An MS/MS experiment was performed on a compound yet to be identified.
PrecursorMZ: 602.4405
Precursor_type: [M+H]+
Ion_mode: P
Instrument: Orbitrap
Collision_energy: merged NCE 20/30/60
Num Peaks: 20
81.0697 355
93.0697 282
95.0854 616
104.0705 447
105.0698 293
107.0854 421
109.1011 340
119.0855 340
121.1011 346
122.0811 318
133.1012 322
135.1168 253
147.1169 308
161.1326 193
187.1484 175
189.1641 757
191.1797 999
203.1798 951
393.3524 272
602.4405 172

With [M+H]+ as the ion type, we get M = 602.4405 - 1.0073 = 601.4332.
Note: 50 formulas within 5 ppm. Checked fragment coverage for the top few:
C30H60N5O5P 0.0 ppm, 97%
C29H56FN7O5 +0.9 ppm, 97%
C36H59NO6 -1.7 ppm, 100%
C32H55N7O4 +2.8 ppm, 100%
Coverage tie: C36H59NO6 and C32H55N7O4. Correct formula C36H59NO6, mass error -1.7 ppm, RDBE 8.
The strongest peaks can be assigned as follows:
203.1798 C15H23+, loss of C21H37NO6
191.1797 C14H23+, loss of C22H37NO6
189.1641 C14H21+, loss of C22H39NO6
107.0854 C8H11+, loss of C28H49NO6
104.0705 C4H10NO2+, loss of C32H50O4
95.0854 C7H11+, loss of C29H49NO6
81.0697 C6H9+, loss of C30H51NO6
Our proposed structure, C=C(C)C1CCC2(C(=O)OCC(N)(CO)CO)CCC3(C)C(CCC4C5(C)CCC(OC(C)=O)C(C)(C)C5CCC43C)C12, matches the formula C36H59NO6.
